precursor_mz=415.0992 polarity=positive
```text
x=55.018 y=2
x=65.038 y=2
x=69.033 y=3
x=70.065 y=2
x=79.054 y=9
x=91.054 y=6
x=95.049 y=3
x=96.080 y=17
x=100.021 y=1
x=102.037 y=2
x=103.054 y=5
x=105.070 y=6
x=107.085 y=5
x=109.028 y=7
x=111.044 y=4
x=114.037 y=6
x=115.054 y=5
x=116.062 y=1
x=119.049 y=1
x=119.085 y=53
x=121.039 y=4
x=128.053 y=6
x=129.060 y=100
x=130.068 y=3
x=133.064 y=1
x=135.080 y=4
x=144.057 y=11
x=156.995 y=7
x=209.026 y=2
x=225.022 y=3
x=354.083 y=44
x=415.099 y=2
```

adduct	[M+H]+
formula	C17H22N2O6S2
precursor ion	C17H23N2O6S2+
fragments	354.083 C16H20NO4S2+, 129.060 C6H11NS+, 119.085 C9H11+
smiles	CC1(C)SCCN(S(=O)(=O)c2ccc(OCC#CCO)cc2)C1C(=O)NO
name	Apratastat
instrument	Orbitrap ID-X
collision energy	NCE 15/20/60 merged
